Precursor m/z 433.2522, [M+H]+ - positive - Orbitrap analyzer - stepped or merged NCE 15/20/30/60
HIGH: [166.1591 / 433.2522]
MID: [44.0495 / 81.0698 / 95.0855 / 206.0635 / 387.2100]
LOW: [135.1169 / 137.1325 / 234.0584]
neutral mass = 432.2447
fragments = 387.2100 C22H31N2O2S+; 206.0635 C11H12NOS+; 166.1591 C11H20N+; 95.0855 C7H11+; 44.0495 C2H6N+
formula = C24H36N2O3S
groups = ester; amide; tertiary amine; pyrrolidine; thiophene
smiles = CCOC(=O)c1c(NC(=O)CN2CC3(C)CC2CC(C)(C)C3)sc2c1CCC(C)C2
